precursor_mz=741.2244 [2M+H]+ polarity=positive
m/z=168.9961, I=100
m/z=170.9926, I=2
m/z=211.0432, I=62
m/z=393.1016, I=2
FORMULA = C18H18N4O3S
INSTRUMENT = Bruker timsTOF Pro 2
COLLISION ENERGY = 60 eV
CCS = 253.8
